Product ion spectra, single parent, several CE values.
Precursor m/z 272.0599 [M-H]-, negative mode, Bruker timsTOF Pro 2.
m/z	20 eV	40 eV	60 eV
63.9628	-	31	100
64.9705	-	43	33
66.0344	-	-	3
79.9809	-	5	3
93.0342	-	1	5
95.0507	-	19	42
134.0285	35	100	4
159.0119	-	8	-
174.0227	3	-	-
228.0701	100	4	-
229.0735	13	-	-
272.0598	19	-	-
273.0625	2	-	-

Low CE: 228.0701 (C10H14NO3S-) most intense. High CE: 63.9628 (O2S-) most intense.
1. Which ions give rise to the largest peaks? 228.0701 C10H14NO3S-; 134.0285 C4H8NO2S-; 95.0507 C6H7O-; 64.9705 HO2S-; 63.9628 O2S-
2. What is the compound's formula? C11H15NO5S
3. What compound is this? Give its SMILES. Cc1cc(S(=O)(=O)N2CCC(C(=O)O)C2)c(C)o1
